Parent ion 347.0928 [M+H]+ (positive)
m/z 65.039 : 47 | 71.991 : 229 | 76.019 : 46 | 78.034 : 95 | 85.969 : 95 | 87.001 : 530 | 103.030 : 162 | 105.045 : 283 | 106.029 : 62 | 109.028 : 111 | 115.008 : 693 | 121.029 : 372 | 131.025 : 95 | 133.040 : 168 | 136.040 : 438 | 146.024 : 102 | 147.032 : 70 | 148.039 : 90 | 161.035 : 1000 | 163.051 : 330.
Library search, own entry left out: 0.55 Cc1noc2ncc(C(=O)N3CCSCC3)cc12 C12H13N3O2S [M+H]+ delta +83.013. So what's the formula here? C14H14N6O3S. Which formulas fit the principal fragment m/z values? 161.035 C8H5N2O2+, 115.008 C2H3N4S+, 87.001 C2H3N2S+. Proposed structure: CC(C)n1nnnc1SCc1nc(-c2ccc3c(c2)OCO3)no1. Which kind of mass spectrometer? Bruker timsTOF Pro 2. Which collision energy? 60 eV. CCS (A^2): 179.7.
